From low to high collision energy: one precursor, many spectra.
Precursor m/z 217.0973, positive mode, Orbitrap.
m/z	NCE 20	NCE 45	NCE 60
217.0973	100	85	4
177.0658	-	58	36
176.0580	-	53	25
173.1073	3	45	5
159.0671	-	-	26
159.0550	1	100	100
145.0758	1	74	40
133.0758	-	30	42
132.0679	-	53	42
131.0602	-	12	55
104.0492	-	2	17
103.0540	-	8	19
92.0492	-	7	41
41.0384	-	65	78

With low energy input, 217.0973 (C12H13N2O2+) is the prominent product ion; with high energy input, 159.0550 (C9H7N2O+) is.
Which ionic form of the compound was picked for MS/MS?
[M+H]+
Assigned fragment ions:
177.0658 C9H9N2O2+; 176.0580 C9H8N2O2+; 173.1073 C11H13N2+; 159.0550 C9H7N2O+; 145.0758 C9H9N2+; 133.0758 C8H9N2+; 132.0679 C8H8N2+; 131.0602 C8H7N2+
What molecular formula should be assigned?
C12H12N2O2
Annotation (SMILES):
Cc1nc2cc(C(=O)O)ccc2n1C1CC1
